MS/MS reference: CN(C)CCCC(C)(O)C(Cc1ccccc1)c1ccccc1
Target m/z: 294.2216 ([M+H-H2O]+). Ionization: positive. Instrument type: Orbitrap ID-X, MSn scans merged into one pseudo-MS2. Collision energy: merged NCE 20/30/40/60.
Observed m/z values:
n,mz,Abund
1,58.065,11
2,65.038,7
3,69.070,7
4,91.054,69
5,103.054,8
6,105.070,21
7,129.069,8
8,131.085,26
9,165.070,7
10,167.085,8
11,181.101,17
12,294.222,100
